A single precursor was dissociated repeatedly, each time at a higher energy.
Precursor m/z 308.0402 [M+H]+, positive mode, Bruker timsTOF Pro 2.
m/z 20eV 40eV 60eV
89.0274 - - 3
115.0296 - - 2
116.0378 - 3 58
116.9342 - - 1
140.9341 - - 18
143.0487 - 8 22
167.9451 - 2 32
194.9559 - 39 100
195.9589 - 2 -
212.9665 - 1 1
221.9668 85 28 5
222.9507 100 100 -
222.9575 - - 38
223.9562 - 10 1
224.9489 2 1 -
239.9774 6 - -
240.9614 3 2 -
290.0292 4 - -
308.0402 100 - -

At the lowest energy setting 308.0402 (C13H15BrN3O+) is the base peak; at the highest, 194.9559 (C7H4BrN2+) is.
Question: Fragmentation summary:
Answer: 222.9507 C8H4BrN2O+, 221.9668 C8H5BrN3+, 194.9559 C7H4BrN2+, 116.0378 C7H4N2+
Question: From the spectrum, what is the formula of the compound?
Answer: C13H14BrN3O
Question: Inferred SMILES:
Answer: O=C(NCC1CCC1)c1cc(Br)cc2[nH]cnc12
